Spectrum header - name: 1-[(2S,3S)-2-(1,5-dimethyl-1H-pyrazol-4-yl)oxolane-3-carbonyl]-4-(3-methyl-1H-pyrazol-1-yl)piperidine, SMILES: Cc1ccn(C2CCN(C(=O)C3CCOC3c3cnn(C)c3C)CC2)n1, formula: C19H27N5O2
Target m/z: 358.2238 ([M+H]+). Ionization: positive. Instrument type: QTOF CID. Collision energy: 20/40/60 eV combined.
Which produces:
67.0544 (5), 82.0651 (5), 83.0607 (22), 95.0607 (6), 97.0287 (64), 166.1347 (4), 180.1028 (16), 192.1139 (50), 262.1559 (100), 358.2253 (10)
